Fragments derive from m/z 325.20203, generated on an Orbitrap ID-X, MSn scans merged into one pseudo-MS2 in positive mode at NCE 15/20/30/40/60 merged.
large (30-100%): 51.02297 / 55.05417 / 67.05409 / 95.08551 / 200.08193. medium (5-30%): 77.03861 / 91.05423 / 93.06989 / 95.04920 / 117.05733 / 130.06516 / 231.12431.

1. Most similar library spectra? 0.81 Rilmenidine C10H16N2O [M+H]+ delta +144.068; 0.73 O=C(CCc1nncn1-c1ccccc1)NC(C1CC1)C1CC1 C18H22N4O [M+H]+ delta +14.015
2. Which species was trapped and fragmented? [M+H]+
3. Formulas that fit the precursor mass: C15H29FO6 (-0.2 ppm), C19H24N4O (-0.8 ppm), C16H25FN4O2 (-4.3 ppm); 12 CHNOPSFCl formulas within 5 ppm
4. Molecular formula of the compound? C19H24N4O
5. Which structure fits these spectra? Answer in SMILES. Cc1cn(-c2ccccc2)nc1NC(=O)N(C)C(C1CC1)C1CC1
